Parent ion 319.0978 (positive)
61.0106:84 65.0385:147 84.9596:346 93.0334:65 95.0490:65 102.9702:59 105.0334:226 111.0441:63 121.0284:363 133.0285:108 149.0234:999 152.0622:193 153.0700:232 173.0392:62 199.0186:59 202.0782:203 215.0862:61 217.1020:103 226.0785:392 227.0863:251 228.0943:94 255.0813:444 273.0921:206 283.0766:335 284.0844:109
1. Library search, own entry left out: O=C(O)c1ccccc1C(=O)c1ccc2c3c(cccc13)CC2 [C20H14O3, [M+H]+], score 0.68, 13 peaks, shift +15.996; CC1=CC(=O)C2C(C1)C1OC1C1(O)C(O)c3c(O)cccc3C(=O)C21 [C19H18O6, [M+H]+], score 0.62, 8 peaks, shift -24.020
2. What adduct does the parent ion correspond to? [M+H]+
3. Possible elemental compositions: C10H15FN6O3S (-1.6 ppm), C18H19FS2 (-2.2 ppm), C20H14O4 (+4.1 ppm); 37 CHNOPSFCl formulas within 5 ppm
4. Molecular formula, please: C20H14O4
5. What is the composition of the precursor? C20H15O4+
6. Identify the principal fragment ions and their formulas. 283.0766 C20H11O2+, 255.0813 C19H11O+, 226.0785 C18H10+, 149.0234 C8H5O3+, 121.0284 C7H5O2+
7. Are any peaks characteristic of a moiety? 105.0334 = benzoyl
8. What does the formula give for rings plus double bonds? 14
9. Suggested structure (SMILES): O=C(O)c1ccccc1C(=O)c1ccc(O)c(-c2ccccc2)c1
10. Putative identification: Fendizoic acid
11. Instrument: Orbitrap ID-X
12. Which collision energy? NCE 60%
